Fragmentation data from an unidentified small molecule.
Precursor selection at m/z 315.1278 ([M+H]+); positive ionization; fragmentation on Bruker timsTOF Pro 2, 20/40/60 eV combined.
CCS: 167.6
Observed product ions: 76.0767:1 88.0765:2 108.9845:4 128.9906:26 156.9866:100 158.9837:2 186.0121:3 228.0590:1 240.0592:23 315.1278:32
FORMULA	C15H20ClFN2O2
SMILES	NCCCOC1CCN(C(=O)c2cccc(F)c2Cl)CC1
